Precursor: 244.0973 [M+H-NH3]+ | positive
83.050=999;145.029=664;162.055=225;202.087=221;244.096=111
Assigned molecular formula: C14H16N2O3. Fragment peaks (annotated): 162.055 C9H8NO2+; 145.029 C9H5O2+; 83.050 C5H7O+. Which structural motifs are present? amide; benzene ring; furan. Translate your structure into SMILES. CC(C)(CC(N)=O)NC(=O)c1coc2ccccc12. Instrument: Bruker timsTOF Pro 2. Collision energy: 20 eV. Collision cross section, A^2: 152.2.
